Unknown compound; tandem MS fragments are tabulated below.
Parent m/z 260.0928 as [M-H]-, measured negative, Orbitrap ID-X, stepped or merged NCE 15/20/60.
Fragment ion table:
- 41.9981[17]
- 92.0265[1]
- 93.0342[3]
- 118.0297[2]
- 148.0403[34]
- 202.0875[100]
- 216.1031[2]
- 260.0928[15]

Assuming [M-H]-, what neutral mass results? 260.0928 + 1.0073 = 261.1001 Da.
Q: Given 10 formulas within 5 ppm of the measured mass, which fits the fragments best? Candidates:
C14H15NO4 -0.1 ppm, 100%
C7H15N7O2S -2.7 ppm, 78%
C9H16ClN5O2 +3.2 ppm, 76%
C9H18F3NO2S -3.7 ppm, 75%
C8H16N5O3P +3.8 ppm, 99%
Note: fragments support C14H15NO4 best. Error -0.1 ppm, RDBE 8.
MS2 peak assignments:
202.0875 C12H12NO2-, loss of C2H2O2
148.0403 C8H6NO2-, loss of C6H8O2
41.9981 CNO-, loss of C13H14O3; cyanate
Correct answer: c1cc(C(=O)N2CC=CCC2)ccc1OCC(=O)O with formula C14H15NO4
